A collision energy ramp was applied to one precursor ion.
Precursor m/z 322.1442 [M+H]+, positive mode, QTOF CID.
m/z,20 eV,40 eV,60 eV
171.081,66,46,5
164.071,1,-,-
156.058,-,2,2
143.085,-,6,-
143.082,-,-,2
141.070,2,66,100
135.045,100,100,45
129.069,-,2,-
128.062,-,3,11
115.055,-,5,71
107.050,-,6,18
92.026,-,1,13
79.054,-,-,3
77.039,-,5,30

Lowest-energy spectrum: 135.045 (C8H7O2+) on top. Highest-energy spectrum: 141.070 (C11H9+) on top.
Determine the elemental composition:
C20H19NO3
Annotated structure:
COc1ccc(C(=O)NCc2c(OC)ccc3ccccc23)cc1
Annotated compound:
4-methoxy-N-[(2-methoxynaphthalen-1-yl)methyl]benzamide
